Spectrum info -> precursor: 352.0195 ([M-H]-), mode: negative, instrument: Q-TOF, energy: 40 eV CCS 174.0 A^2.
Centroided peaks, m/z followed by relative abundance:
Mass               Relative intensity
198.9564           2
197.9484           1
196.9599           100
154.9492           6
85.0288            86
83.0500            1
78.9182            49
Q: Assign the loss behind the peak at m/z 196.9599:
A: C7H9NO3
Q: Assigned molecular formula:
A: C15H16BrNO4
Q: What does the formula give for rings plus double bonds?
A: 8
Q: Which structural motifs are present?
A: carboxylic acid; amide; benzene ring; morpholine; aryl bromide
Q: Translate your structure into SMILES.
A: O1CCN(C(=O)C2(C(=O)O)CC2)CC1c1ccc(Br)cc1
